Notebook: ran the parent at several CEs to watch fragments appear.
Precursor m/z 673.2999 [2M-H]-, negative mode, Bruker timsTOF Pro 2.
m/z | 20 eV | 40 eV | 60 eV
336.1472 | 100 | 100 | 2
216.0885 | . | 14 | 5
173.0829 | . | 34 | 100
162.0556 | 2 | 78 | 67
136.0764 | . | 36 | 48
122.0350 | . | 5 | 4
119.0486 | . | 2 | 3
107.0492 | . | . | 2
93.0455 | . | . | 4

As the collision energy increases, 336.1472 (C18H18N5O2-) gives way to 173.0829 (C9H9N4-) as the dominant ion.
{"formula": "C18H19N5O2", "smiles": "C(CNC(=O)Nc1cc(C)nn1-c1ccccn1)c1cccc(O)c1", "name": "1-[2-(3-hydroxyphenyl)ethyl]-3-[3-methyl-1-(pyridin-2-yl)-1H-pyrazol-5-yl]urea"}
